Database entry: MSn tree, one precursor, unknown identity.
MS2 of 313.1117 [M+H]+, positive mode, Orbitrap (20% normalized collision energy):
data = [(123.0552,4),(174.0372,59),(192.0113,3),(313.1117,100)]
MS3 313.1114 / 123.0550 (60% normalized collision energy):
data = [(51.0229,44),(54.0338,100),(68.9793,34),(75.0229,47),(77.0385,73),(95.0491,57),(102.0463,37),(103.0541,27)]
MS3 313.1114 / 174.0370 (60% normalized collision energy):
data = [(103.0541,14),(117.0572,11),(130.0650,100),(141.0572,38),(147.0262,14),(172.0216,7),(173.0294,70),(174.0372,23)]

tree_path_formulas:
C16H17N4OS+, minus C10H10N2S gives C6H7N2O+
C16H17N4OS+, minus C6H9N3O gives C10H8NS+
{"formula": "C16H16N4OS", "smiles": "C(NC(=O)c1cc(C)nn1C)c1cccnc1-c1ccsc1"}
